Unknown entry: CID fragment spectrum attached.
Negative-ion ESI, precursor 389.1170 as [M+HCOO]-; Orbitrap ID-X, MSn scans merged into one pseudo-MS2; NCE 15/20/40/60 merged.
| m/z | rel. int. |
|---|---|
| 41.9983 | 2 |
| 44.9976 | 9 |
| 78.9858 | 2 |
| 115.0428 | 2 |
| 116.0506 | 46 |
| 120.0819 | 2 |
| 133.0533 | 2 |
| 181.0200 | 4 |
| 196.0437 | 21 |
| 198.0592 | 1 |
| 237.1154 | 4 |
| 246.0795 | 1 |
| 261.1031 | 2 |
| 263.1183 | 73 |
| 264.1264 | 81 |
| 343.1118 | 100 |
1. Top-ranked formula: C18H20N2O3S
2. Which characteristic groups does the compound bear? amide; aniline nitrogen; sulfonamide; benzene ring
3. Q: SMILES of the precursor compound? CCc1ccc(NC(=O)c2ccc3c(c2)CCN3S(C)(=O)=O)cc1
